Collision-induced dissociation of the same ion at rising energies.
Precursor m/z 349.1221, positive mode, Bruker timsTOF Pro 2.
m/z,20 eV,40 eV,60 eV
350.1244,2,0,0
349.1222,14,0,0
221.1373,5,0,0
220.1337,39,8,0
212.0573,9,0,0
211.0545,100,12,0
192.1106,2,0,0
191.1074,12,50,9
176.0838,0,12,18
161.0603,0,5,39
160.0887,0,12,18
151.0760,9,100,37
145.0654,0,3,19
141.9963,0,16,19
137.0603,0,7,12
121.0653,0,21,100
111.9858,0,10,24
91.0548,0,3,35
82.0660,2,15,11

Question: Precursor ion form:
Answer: [M+H]+
Question: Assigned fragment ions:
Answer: 220.1337 C13H18NO2+, 191.1074 C12H15O2+, 176.0838 C11H12O2+, 161.0603 C10H9O2+, 160.0887 C11H12O+, 151.0760 C9H11O2+, 145.0654 C10H9O+, 141.9963 C5H4NO2S+
Question: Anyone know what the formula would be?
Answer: C17H20N2O4S
Question: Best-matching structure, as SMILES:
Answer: COc1ccc(C2CCCN2Cc2nc(C(=O)O)cs2)c(OC)c1
